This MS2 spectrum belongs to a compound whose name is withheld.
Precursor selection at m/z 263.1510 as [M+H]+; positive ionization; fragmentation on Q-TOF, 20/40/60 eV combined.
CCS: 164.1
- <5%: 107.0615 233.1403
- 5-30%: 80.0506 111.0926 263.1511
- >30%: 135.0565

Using [M+H]+, the arithmetic 263.1510 - 1.0073 gives 262.1437 Da for M.
Got 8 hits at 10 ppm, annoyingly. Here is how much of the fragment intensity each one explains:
C10H19FN4O3 -1.5 ppm, 12%
C13H18N4O2 +2.9 ppm, 100%
C11H23N2O3P -3.5 ppm, 12%
C12H23ClN2O2 -4.1 ppm, 7%
C8H19ClN8 +6.1 ppm, 97%
C13H18N4O2 explains m/z 233.1403 as C12H17N4O+, a fragment for which C8H19ClN8 has no subformula.
Selected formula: C13H18N4O2 (error +2.9 ppm, RDBE 7).
Working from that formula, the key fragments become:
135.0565 C7H7N2O+, loss of C6H12N2O
111.0926 C6H11N2+, loss of C7H8N2O2
80.0506 C5H6N+, loss of C8H13N3O2
Putative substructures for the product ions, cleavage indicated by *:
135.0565 *C(=O)c1cnn2c1CCC2
The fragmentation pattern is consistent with CCC(=O)N1CCN(C(=O)c2cnn3c2CCC3)C1, formula C13H18N4O2.
